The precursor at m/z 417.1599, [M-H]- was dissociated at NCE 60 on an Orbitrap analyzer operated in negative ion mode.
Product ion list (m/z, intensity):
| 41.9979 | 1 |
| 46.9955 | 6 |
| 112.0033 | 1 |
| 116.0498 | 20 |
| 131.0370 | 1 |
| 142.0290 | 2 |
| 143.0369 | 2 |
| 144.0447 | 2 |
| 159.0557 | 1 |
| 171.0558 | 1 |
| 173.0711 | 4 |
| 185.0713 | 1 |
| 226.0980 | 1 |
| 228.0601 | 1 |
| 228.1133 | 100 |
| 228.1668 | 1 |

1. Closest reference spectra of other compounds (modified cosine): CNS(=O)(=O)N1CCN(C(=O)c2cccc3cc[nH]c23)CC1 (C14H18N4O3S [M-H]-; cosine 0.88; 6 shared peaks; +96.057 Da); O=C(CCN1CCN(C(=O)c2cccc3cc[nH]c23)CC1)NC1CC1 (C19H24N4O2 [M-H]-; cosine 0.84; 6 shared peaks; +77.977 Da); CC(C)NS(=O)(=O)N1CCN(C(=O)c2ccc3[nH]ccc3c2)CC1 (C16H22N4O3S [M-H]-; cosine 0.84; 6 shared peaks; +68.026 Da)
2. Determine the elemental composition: C20H26N4O4S
3. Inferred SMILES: COC(=O)C(CCSC)NC(=O)N1CCN(C(=O)c2c[nH]c3ccccc23)CC1
